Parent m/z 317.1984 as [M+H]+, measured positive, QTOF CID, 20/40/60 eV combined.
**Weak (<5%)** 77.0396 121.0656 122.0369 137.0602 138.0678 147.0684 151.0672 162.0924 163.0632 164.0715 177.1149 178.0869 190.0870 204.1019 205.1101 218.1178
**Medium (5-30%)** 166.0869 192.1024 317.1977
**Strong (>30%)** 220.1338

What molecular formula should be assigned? C17H24N4O2
Structure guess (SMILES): c1c(OC)cc(N2CCC(NCc3cc[nH]n3)CC2)cc1OC
